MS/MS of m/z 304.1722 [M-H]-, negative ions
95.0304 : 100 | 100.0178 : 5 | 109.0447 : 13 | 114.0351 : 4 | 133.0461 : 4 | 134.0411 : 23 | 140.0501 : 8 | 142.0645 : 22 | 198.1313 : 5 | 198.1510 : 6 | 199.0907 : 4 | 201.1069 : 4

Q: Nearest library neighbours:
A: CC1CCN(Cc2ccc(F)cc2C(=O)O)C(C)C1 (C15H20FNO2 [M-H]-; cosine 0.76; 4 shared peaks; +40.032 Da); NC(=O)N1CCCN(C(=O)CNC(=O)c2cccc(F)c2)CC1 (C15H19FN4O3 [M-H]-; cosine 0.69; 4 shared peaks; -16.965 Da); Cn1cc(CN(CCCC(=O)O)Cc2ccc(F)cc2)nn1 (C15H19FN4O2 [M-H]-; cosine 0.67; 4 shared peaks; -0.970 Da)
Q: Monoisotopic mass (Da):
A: 305.1791
Q: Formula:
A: C18H24FNO2
Q: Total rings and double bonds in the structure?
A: 7
Q: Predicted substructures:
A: carboxylic acid, tertiary amine, benzene ring, aryl fluoride
Q: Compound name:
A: 2-{[cyclopropyl(4-methylcyclohexyl)amino]methyl}-5-fluorobenzoic acid
Q: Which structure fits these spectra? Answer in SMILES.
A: CC1CCC(N(Cc2ccc(F)cc2C(=O)O)C2CC2)CC1
Q: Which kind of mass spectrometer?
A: Bruker timsTOF Pro 2
Q: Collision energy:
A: 60 eV
Q: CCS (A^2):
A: 175.8
